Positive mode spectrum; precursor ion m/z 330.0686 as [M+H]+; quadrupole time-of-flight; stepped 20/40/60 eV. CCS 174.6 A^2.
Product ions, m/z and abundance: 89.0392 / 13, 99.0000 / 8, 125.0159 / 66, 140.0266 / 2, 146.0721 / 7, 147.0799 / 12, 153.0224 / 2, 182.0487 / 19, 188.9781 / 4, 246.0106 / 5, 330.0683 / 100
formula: C13H16ClN3O3S
smiles: Cc1cc(Cl)ccc1S(=O)(=O)Nc1noc(C(C)(C)C)n1
